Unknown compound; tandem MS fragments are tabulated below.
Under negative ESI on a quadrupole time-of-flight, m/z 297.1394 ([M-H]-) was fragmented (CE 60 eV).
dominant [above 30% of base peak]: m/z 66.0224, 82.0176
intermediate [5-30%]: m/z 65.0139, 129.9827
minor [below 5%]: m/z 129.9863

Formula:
C13H22N4O2S
Compound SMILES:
O=S(=O)(c1ncc[nH]1)N1CCCC1CN1CCCCC1
